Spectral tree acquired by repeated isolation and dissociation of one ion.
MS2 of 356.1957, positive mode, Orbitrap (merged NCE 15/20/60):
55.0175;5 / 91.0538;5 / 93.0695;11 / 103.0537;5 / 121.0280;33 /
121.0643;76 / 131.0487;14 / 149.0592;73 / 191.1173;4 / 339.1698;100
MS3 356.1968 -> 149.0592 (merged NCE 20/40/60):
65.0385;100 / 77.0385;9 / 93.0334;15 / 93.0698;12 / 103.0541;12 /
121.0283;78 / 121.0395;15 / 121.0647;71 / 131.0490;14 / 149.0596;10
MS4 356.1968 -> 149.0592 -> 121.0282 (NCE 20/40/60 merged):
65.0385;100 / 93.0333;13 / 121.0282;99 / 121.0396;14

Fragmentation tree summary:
C20H26N3O3+ -(C11H17N3O)-> C9H9O2+ -(C2H4)-> C7H5O2+
How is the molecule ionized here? [M+NH4]+. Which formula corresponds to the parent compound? C20H22N2O3. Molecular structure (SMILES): CCOc1ccccc1C(=O)Nc1ccc(C)c(N2CCCC2=O)c1.
